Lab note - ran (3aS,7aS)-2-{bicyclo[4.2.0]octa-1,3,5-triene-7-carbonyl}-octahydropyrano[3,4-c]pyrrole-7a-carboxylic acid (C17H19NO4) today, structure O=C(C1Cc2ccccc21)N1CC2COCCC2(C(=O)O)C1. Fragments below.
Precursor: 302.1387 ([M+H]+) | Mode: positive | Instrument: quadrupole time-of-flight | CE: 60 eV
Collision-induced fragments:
77.0391   0.40 C6H5+
79.0548   0.32 C6H7+
103.0547   0.45 C8H7+
105.0703   1.00 C8H9+
115.0545   0.11 C9H7+
117.0577   0.15 C8H7N+
132.0806   0.09 C9H10N+
CCS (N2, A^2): 170.2
